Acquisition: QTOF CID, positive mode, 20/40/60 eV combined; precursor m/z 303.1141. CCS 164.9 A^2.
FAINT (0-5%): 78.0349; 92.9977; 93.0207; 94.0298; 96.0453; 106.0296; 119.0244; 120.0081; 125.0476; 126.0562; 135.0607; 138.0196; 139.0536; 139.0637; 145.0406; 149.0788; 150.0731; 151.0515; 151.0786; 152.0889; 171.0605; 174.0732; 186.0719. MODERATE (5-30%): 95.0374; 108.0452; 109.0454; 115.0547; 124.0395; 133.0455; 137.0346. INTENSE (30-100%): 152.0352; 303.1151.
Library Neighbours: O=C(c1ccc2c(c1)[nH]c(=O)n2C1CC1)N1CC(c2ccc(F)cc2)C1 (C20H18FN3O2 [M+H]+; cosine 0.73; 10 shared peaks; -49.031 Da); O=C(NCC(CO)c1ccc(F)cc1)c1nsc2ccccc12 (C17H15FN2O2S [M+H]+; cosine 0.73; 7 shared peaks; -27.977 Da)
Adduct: [M+H]+
Formula: C16H15FN2O3
Smiles: COc1cc(=O)[nH]cc1C(=O)NC1CC1c1cccc(F)c1
